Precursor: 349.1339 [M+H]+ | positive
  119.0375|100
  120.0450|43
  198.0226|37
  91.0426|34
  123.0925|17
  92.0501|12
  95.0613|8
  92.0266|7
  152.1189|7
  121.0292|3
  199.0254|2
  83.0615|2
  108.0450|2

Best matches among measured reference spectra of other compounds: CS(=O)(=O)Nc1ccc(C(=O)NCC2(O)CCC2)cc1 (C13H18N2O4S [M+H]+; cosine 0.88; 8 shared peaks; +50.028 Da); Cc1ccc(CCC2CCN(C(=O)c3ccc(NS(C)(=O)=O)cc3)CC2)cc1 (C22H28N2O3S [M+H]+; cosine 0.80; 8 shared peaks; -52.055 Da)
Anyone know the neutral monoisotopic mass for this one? 348.1256
Possible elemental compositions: C16H20N4O3S (+2.9 ppm), C12H26ClFN2O4S (-5.6 ppm), C10H23Cl2FN6O2 (+6.5 ppm), C11H25ClN2O8 (-9.5 ppm); 87 CHNOPSFCl formulas within 10 ppm
Which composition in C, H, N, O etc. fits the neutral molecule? C16H20N4O3S
Ion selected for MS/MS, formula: C16H21N4O3S+
Annotation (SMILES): CS(=O)(=O)Nc1ccc(C(=O)N2CCCC(c3ncc[nH]3)C2)cc1
Instrument: Bruker timsTOF Pro 2
Energy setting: 60 eV
Collision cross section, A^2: 188.1
